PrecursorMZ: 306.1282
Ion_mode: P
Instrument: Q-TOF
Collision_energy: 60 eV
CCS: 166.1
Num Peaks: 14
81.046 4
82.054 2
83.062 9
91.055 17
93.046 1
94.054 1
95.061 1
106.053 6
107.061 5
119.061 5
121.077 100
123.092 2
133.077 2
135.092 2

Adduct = [M+H]+
Formula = C15H19N3O2S
Smiles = c1cccc(CS(=O)(=O)NCC2CCn3ccnc3C2)c1
